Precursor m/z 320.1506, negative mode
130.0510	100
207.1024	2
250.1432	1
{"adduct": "[M-H]-", "neutral_mass": "321.1576", "candidate_formulas": "C17H23NO5 (+0.8 ppm), C18H19N5O (-3.4 ppm), C10H20FN7O4 (+5.6 ppm); 28 CHNOPSFCl formulas within 10 ppm", "formula": "C17H23NO5", "smiles": "COc1ccc(CCCCC(=O)N2CCOC(C(=O)O)C2)cc1", "instrument": "Bruker timsTOF Pro 2", "collision_energy": "40 eV", "ccs": "178.1"}
